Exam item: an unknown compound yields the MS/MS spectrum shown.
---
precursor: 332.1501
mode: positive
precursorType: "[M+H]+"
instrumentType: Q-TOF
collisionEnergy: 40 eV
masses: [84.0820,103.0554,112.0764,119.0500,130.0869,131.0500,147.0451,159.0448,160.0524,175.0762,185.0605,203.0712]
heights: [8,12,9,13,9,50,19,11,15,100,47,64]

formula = C18H21NO5
smiles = O=C(O)C1CCCN(C(=O)C2CC2c2ccc3c(c2)OCCO3)C1
